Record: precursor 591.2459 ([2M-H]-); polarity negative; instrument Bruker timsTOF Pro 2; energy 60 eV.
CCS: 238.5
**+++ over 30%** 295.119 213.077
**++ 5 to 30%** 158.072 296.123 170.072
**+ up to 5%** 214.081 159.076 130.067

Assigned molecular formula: C16H16N4O2
Annotated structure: Cc1ccoc1C(=O)NCCc1nc(-c2ccccc2)n[nH]1
